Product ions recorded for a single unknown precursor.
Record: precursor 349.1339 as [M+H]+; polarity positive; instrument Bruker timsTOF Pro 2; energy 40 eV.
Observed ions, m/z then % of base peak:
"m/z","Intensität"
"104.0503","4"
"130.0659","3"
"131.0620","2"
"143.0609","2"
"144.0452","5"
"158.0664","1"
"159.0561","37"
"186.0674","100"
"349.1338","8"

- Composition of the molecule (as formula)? C16H20N4O3S
- Resolved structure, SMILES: Cc1ccc(-n2cnnc2)c(C(=O)N2CC(C)S(=O)(=O)C(C)C2)c1
